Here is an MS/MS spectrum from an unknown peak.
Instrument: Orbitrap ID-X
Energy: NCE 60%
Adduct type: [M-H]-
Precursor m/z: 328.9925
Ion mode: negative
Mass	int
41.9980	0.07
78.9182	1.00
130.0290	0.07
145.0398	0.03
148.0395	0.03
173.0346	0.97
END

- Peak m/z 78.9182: Br-
- Anything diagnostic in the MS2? 78.9182 = bromide; 41.9980 = cyanate
- Predicted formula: C15H11BrN2O2
- Elucidated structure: O=C1Cc2cc(NC(=O)c3ccc(Br)cc3)ccc2N1
